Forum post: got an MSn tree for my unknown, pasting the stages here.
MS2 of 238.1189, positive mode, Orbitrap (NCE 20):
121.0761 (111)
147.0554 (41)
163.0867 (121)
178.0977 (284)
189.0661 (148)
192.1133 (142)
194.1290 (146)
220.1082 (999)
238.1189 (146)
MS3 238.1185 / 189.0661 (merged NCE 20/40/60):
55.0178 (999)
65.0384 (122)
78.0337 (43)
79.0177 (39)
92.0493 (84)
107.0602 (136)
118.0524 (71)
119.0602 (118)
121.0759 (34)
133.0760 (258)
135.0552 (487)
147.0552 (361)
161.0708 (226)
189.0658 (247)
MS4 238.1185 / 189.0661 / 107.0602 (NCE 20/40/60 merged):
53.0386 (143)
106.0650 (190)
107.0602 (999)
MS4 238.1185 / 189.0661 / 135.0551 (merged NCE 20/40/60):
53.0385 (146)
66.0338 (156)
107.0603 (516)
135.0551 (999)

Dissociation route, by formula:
C11H16N3O3+, minus CH7NO gives C10H9N2O2+, minus C4H2O2 gives C6H7N2+
C11H16N3O3+, minus CH7NO gives C10H9N2O2+, minus C3H2O gives C7H7N2O+
Adduct: [M+H]+
Formula: C11H15N3O3
Smiles: CN1C(=O)CCC(C(=O)O)C1c1cnn(C)c1
